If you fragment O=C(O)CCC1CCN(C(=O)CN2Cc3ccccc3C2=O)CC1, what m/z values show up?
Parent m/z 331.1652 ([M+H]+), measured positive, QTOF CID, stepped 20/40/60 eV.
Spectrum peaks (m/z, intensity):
{"mass": [91.0546,119.0499,146.0610,158.1182,174.0556,331.1657],
 "rel_int": [11,4,100,7,26,6],
 "label": ["C7H7+","C8H7O+","C9H8NO+","C8H16NO2+","C10H8NO2+","C18H23N2O4+"]}
Collision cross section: 182.4
